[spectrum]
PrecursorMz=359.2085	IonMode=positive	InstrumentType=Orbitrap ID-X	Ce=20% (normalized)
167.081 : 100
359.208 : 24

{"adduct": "[M+H]+", "formula": "C19H26N4O3", "groups": "amide; methoxy; aniline nitrogen; benzene ring; piperazine; pyrazole", "smiles": "CCOc1nn(CC)cc1C(=O)N1CCN(c2ccccc2OC)CC1"}
